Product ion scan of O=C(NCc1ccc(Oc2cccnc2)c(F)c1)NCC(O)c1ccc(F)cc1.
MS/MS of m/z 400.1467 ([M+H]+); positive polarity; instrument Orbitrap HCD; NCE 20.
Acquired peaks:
138.071(64) 202.066(12) 245.072(100) 382.136(29)
